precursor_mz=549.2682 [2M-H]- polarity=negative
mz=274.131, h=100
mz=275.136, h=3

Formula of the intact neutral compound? C13H17N5O2. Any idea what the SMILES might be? N(CC1CCOC1c1ccnn1C)C(=O)c1cc[nH]n1. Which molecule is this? N-{[(2R,3S)-2-(1-methyl-1H-pyrazol-5-yl)oxolan-3-yl]methyl}-1H-pyrazole-3-carboxamide. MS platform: Bruker timsTOF Pro 2. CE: 40 eV. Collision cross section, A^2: 230.0.
